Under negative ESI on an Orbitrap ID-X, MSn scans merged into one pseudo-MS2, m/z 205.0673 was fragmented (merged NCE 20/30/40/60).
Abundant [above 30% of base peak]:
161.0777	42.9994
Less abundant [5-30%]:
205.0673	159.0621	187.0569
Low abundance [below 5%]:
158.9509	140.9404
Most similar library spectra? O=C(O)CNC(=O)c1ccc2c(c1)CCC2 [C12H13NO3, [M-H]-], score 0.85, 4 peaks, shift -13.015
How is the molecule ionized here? [M-H]-
What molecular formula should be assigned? C10H11BO4
Which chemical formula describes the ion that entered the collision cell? C10H10BO4-
Structure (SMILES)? c1cc(CCC(=O)O)c2c(c1)COB2O
